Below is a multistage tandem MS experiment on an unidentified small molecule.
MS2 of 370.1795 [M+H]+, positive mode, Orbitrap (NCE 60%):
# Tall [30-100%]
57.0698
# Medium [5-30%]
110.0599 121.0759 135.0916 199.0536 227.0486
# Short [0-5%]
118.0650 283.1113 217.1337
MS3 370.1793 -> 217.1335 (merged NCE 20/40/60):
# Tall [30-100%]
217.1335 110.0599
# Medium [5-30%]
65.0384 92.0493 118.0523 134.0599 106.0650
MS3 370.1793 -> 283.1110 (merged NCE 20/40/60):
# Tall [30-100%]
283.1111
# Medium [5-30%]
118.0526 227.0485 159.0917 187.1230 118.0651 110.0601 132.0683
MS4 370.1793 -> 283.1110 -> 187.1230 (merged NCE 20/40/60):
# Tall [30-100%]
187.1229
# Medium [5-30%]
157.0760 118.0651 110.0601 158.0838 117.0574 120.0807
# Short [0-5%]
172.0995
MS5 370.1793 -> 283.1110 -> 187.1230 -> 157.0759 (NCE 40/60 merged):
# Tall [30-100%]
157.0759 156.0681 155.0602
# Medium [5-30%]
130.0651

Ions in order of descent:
C17H28N3O4S+ -(C4H11NO3S)-> C13H17N2O+
C17H28N3O4S+ -(C4H9NO)-> C13H19N2O3S+ -(CH4O3S)-> C12H15N2+ -(C2H6)-> C10H9N2+
Q: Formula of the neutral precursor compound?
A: C17H27N3O4S
Q: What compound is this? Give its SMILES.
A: CC(C)(C)C(=O)N(CCS(=O)(=O)N1CCOCC1)Cc1ccccn1
Q: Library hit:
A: 2,2-dimethyl-N-[2-(4-morpholinylsulfonyl)ethyl]-N-(2-pyridinylmethyl)propanamide
